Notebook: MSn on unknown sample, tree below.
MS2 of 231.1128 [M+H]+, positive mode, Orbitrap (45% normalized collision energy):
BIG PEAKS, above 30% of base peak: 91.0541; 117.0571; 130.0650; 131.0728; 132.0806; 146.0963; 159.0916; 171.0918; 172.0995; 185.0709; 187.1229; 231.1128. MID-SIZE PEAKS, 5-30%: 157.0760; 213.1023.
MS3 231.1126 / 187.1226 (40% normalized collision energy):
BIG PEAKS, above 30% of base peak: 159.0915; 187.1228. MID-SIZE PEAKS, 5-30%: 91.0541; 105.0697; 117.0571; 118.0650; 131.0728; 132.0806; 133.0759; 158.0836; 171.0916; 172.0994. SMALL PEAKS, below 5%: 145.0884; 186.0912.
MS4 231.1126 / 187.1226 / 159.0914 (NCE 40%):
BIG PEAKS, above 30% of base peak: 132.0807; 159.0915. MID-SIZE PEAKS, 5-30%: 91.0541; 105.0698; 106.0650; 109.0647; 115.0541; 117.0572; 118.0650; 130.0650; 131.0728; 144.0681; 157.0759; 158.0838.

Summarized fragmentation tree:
C13H15N2O2+, minus CO2 gives C12H15N2+, minus C2H4 gives C10H11N2+
formula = C13H14N2O2
name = 5-ethyl-1-(4-methylphenyl)-1H-pyrazole-4-carboxylic acid
smiles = CCc1c(C(=O)O)cnn1-c1ccc(C)cc1
